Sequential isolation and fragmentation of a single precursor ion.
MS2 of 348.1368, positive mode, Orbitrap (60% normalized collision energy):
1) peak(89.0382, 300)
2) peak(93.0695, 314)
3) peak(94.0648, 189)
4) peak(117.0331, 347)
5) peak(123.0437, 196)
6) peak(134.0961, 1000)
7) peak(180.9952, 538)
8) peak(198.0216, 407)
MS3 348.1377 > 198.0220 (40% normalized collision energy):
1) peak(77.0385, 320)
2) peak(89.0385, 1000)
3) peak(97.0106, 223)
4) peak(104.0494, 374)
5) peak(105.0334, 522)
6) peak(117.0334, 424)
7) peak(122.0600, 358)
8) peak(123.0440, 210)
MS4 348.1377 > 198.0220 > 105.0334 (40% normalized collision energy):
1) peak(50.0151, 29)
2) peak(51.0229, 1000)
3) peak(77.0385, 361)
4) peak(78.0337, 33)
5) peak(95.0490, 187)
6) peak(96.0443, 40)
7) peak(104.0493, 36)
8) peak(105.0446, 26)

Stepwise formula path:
C17H22N3O3S+ -(C9H14N2)-> C8H8NO3S+
1. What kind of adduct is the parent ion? [M+H]+
2. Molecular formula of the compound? C17H21N3O3S
3. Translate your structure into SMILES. Cc1c(C(=O)N2CCCC2c2cccn2C)cccc1S(N)(=O)=O
